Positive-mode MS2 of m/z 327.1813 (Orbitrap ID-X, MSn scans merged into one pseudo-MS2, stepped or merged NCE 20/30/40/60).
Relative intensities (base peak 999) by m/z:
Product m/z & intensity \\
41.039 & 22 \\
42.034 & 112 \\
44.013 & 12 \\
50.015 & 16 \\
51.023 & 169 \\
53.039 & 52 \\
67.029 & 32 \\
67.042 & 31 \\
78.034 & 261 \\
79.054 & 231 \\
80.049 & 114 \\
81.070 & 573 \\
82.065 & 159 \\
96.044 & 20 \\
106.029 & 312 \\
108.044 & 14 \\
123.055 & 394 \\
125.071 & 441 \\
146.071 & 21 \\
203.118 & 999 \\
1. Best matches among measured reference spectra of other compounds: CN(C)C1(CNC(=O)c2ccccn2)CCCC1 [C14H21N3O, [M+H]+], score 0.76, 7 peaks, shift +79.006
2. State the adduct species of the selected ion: [M+H]+
3. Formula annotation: C18H22N4O2
4. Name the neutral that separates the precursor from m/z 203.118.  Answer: C6H8N2O
5. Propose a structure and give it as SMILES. Cc1cc(C)nc(OC2CCC(NC(=O)c3cccnc3)CC2)n1
